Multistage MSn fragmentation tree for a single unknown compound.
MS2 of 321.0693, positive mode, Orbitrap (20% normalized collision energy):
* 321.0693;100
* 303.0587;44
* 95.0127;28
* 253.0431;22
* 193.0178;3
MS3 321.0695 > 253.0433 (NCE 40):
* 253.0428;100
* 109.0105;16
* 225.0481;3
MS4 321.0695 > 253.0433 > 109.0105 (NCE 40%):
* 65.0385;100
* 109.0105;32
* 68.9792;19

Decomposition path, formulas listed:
C18H13N2O2S+ -(C4H4O)-> C14H9N2OS+
Question: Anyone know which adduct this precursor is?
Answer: [M+H]+
Question: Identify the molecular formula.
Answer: C18H12N2O2S
Question: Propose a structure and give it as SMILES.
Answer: O=C(Nc1ccccc1-c1nc2ccccc2s1)c1ccco1
